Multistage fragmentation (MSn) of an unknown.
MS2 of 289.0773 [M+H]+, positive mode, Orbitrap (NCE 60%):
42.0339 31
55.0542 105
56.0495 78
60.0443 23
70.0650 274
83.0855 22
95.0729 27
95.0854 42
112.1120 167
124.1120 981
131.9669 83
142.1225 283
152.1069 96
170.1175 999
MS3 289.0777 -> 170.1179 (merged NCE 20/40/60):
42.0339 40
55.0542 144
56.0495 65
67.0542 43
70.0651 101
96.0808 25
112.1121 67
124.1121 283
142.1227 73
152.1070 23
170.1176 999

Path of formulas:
C12H18ClN2O2S+ -(C3H2ClNS)-> C9H16NO2+
1. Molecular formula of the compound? C12H17ClN2O2S
2. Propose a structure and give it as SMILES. CCC1(C(=O)O)CCN(Cc2ncc(Cl)s2)CC1
